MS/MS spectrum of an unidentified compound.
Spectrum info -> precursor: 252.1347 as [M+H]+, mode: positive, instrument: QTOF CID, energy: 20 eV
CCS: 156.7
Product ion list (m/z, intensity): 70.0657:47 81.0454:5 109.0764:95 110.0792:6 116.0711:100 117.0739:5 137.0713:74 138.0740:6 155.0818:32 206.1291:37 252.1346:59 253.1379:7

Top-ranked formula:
C12H17N3O3
Enter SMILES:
CCn1ccc(CC(=O)N2CCCC2C(=O)O)n1
